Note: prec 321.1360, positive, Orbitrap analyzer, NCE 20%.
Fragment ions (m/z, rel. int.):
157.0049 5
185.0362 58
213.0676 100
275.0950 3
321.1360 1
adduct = [M+H]+
formula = C17H21ClN2O2
smiles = CCOc1cc(CNCc2ccccn2)cc(Cl)c1OCC
